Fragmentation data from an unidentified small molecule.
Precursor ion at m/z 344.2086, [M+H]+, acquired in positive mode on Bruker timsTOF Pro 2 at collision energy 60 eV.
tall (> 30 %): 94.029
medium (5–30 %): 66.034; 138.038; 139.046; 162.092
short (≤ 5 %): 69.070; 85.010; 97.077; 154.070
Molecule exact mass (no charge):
343.2008
Precursor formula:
C18H26N5O2+
Peak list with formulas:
162.092 C10H12NO+, 94.029 C5H4NO+, 69.070 C5H9+, 66.034 C4H4N+
Any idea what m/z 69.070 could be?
C5H9+
Neutral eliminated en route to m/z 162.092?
C8H14N4O
What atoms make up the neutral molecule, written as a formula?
C18H25N5O2
Count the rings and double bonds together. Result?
9
Functional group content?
amide, tertiary amine, piperazine
Resolved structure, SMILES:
Cc1noc(C2CN(C(=O)c3cccn3C3CCCC3)CCN2C)n1
